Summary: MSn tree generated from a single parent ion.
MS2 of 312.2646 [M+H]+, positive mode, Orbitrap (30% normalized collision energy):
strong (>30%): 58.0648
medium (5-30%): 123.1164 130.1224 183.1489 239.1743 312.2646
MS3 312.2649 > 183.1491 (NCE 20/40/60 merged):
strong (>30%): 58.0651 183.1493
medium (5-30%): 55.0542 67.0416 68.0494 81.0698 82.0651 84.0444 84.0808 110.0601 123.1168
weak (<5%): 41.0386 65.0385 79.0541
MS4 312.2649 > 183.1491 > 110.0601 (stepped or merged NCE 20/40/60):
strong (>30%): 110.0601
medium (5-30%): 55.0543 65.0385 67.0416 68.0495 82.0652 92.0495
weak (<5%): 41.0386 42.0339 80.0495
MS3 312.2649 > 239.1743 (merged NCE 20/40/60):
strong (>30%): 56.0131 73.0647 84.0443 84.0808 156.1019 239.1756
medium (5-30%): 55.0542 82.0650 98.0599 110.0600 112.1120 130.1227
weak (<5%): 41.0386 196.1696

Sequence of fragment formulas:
C17H34N3O2+ -(C7H15NO)-> C10H19N2O+ -(C4H11N)-> C6H8NO+
C17H34N3O2+ -(C4H11N)-> C13H23N2O2+
formula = C17H33N3O2
smiles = CC1CN(C(=O)NC2CC(C)(C)NC(C)(C)C2)CC(C)(C)O1
name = 2,2,6-trimethyl-N-(2,2,6,6-tetramethylpiperidin-4-yl)morpholine-4-carboxamide
